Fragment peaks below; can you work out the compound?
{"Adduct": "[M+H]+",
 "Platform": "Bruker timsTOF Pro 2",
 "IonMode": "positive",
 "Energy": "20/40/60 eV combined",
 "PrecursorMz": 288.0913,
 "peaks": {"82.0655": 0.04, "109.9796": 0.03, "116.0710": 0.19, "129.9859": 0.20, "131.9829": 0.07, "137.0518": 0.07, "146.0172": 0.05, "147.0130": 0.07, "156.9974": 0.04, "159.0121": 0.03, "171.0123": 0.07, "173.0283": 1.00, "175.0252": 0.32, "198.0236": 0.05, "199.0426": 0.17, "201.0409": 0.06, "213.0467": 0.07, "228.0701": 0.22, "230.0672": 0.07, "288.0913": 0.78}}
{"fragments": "228.0701 C10H12ClFN3+; 173.0283 C7H7ClFN2+; 129.9859 C5H2ClFN+", "formula": "C12H15ClFN3O2", "rdbe": "6", "smiles": "COC(=O)CN1CCN(c2ncc(Cl)cc2F)CC1"}
